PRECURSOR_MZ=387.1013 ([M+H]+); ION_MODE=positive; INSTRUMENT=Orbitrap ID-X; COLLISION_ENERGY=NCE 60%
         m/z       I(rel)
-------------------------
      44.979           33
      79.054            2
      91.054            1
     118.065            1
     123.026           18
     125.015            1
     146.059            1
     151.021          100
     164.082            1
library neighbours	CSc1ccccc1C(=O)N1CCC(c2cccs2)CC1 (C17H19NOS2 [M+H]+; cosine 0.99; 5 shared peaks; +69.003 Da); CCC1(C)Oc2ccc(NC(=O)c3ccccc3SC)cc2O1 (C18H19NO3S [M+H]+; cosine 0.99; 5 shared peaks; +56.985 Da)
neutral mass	386.0936
candidate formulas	C19H18N2O5S (+1.0 ppm), C11H17ClF6N4O2 (-1.0 ppm), C8H22F3N6O2PS2 (+1.3 ppm), C14H19ClN6O3S (+3.2 ppm), C11H22F4N2O4S2 (-4.4 ppm); 89 CHNOPSFCl formulas within 5 ppm
formula	C19H18N2O5S
fragments	151.021 C8H7OS+, 123.026 C7H7S+, 44.979 CHS+
smiles	CSc1ccccc1C(=O)NCC1CN(c2ccc3c(c2)OCO3)C(=O)O1
